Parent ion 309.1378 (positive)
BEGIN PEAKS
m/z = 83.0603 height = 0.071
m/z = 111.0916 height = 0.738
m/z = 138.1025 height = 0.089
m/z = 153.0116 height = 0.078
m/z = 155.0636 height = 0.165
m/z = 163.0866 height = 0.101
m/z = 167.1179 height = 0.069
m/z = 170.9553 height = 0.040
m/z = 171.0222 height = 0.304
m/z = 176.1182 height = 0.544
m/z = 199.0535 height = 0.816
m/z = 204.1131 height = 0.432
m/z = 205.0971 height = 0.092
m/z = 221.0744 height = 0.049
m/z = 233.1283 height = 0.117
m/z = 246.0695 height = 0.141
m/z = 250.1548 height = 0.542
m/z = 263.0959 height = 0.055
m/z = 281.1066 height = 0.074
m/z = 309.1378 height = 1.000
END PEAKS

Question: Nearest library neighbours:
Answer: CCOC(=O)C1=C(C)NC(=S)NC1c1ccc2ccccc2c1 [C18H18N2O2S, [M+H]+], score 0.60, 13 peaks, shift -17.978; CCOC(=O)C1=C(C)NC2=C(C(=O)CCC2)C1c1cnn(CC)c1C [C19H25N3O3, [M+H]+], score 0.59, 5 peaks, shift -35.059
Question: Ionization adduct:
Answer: [M+H]+
Question: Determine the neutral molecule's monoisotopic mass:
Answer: 308.1307
Question: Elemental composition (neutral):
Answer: C14H20N4O2S
Question: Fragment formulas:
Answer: 250.1548 C13H20N3O2+, 204.1131 C11H14N3O+, 199.0535 C8H11N2O2S+, 176.1182 C10H14N3+, 111.0916 C6H11N2+
Question: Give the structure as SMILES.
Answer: CCOC(=O)C1=C(C)NC(=S)NC1c1cn(CC)nc1C
Question: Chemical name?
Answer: ethyl 4-(1-ethyl-3-methyl-1H-pyrazol-4-yl)-6-methyl-2-thioxo-1,2,3,4-tetrahydro-5-pyrimidinecarboxylate
Question: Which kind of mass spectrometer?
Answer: Orbitrap ID-X
Question: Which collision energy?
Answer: NCE 30%
